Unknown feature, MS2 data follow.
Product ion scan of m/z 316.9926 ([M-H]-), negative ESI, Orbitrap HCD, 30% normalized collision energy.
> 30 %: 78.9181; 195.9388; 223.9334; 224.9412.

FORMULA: C14H11BrN2O2
GROUPS: lactam; alcohol; benzene ring; pyridine; aryl bromide
SMILES: O=C1Nc2ccc(Br)cc2C1(O)Cc1ccccn1
